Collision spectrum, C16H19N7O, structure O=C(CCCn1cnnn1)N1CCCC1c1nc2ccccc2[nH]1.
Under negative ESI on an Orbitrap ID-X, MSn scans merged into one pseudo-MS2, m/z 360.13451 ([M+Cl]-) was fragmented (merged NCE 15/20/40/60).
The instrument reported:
ABUNDANT, above 30% of base peak:
117.04588 [C7H5N2-], 186.10360 [C11H12N3-], 324.15727 [C16H18N7O-]
LESS ABUNDANT, 5-30%:
131.06150 [C8H7N2-], 142.04107 [C8H4N3-], 158.07232 [C9H8N3-]
LOW ABUNDANCE, below 5%:
69.02053 [CHN4-], 157.07704 [C10H9N2-], 184.08793 [C11H10N3-], 296.15116
